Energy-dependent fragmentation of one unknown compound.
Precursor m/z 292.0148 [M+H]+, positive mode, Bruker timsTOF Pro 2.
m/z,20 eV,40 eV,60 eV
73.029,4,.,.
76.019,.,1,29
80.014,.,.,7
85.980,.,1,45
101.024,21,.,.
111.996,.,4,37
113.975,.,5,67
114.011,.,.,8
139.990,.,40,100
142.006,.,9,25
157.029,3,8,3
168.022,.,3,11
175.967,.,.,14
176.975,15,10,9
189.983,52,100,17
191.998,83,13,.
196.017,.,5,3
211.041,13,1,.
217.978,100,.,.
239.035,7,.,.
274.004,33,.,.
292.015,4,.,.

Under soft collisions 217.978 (C8H6Cl2NO2+) leads; under hard collisions 139.990 (C6H3ClNO+) leads.
fragments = 274.004 C11H10Cl2NO3+, 217.978 C8H6Cl2NO2+, 211.041 C10H10ClNO2+, 191.998 C7H8Cl2NO+, 189.983 C7H6Cl2NO+, 175.967 C6H4Cl2NO+, 168.022 C8H7ClNO+, 142.006 C6H5ClNO+
formula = C11H11Cl2NO4
smiles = Clc1cc(NC(=O)C(C)C(=O)O)cc(Cl)c1OC
